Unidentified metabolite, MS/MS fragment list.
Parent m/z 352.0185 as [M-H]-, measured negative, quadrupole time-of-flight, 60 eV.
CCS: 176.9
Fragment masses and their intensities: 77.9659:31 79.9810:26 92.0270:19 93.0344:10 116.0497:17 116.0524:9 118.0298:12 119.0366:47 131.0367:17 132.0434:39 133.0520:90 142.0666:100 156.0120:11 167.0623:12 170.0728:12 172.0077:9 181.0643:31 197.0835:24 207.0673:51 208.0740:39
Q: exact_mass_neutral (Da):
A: 353.0252
Q: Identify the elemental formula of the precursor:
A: C12H10N5O4S2-
Q: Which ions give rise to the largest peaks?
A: 156.0120 C6H6NO2S-, 133.0520 C6H5N4-, 131.0367 C6H3N4-, 79.9810 H2NO2S-, 77.9659 NO2S-
Q: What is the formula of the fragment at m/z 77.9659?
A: NO2S-
Q: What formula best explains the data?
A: C12H11N5O4S2
Q: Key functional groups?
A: aniline nitrogen, sulfonamide, benzene ring, pyridine
Q: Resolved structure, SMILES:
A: NS(=O)(=O)c1ccc(S(=O)(=O)Nc2ccc3nncn3c2)cc1
